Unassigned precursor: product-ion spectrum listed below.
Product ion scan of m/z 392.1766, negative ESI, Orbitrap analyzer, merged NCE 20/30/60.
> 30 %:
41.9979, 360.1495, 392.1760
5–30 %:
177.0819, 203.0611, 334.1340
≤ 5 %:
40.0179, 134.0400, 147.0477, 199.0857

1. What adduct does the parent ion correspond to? [M-H]-
2. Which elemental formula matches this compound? C23H24FN3O2
3. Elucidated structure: c12ccccc1n(CCOC)cc2CC(=O)NCCc1c[nH]c2ccc(F)cc12
4. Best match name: N-[2-(5-fluoro-1H-indol-3-yl)ethyl]-2-[1-(2-methoxyethyl)-1H-indol-3-yl]acetamide
